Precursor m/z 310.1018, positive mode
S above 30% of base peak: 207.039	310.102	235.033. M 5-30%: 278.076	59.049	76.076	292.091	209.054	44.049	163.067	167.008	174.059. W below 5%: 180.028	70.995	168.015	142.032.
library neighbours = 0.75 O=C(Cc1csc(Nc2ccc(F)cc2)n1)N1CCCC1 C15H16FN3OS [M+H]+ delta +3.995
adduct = [M+H]+
formula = C14H16FN3O2S
fragments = 278.076 C13H13FN3OS+, 235.033 C11H8FN2OS+, 207.039 C10H8FN2S+
neutral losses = CH4O (methanol) to 278.076
smiles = COCCNC(=O)Cc1csc(Nc2ccc(F)cc2)n1
instrument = Orbitrap ID-X
collision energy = stepped or merged NCE 20/30/60
